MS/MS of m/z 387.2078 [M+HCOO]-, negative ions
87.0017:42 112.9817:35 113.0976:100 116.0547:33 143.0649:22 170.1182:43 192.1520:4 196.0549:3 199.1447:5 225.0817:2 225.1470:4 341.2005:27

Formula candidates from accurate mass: C16H30N4O2S (+1.9 ppm), C17H31N2O3P (+6.9 ppm), C19H32FO2P (-8.2 ppm), C21H30N2S (-9.9 ppm); 28 CHNOPSFCl formulas within 10 ppm. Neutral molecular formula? C16H30N4O2S. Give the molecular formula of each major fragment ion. 341.2005 C16H29N4O2S-, 199.1447 C10H19N2O2-, 170.1182 C9H16NO2-, 143.0649 C6H11N2S-, 113.0976 C7H13O-, 87.0017 C2H3N2S-. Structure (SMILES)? CC(C)C(O)C(C)(C)CNC(=O)NCc1nnc(C(C)(C)C)s1. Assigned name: 1-[(5-tert-butyl-1,3,4-thiadiazol-2-yl)methyl]-3-(3-hydroxy-2,2,4-trimethylpentyl)urea. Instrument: Bruker timsTOF Pro 2. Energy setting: 40 eV. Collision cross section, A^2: 197.3.
